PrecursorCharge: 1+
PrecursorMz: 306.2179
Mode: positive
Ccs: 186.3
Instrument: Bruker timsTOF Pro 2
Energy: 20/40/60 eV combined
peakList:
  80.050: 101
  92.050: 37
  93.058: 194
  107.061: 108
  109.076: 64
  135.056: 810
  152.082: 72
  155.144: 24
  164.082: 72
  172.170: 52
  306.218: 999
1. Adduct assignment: [M+H]+
2. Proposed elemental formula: C17H27N3O2
3. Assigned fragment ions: 152.082 C7H10N3O+; 135.056 C7H7N2O+; 107.061 C6H7N2+; 93.058 C6H7N+; 80.050 C5H6N+
4. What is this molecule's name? 3-[(2-tert-butyloxan-3-yl)methyl]-1-[(pyridin-4-yl)methyl]urea
5. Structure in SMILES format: CC(C)(C)C1OCCCC1CNC(=O)NCc1ccncc1
